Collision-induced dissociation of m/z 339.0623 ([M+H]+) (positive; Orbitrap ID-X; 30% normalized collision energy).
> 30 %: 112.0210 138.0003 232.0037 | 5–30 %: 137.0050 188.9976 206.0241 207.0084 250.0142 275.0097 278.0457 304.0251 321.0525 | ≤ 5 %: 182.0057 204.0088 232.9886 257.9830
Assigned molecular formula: C12H13F3N2O4S. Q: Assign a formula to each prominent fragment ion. 278.0457 C11H11F3NO2S+, 250.0142 C9H7F3NO2S+, 232.0037 C9H5F3NOS+, 138.0003 C6H4NOS+, 137.0050 C7H5OS+. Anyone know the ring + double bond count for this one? 6. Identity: ethyl 4-hydroxy-2-oxo-6-(thiophen-2-yl)-4-(trifluoromethyl)hexahydropyrimidine-5-carboxylate. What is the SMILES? CCOC(=O)C1C(c2cccs2)NC(=O)NC1(O)C(F)(F)F.
